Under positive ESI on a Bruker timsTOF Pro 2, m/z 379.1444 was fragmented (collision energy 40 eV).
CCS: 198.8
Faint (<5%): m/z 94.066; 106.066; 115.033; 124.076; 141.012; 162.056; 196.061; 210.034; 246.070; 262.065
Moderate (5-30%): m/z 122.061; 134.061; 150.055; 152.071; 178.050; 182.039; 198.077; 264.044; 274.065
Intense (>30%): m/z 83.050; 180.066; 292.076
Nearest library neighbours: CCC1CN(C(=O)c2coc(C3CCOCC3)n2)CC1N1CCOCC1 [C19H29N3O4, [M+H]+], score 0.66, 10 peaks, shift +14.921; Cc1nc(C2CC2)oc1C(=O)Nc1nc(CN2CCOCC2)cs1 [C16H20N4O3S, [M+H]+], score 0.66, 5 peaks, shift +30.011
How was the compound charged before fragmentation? [M+H]+
Suggest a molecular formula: C17H22N4O4S
Key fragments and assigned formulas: 292.076 C13H14N3O3S+; 182.039 C7H8N3OS+; 180.066 C9H10NO3+; 178.050 C9H8NO3+; 83.050 C5H7O+
Structure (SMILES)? O=C(Nc1nc(CN2CCOCC2)cs1)c1coc(C2CCOCC2)n1
Compound: N-{4-[(morpholin-4-yl)methyl]-1,3-thiazol-2-yl}-2-(oxan-4-yl)-1,3-oxazole-4-carboxamide
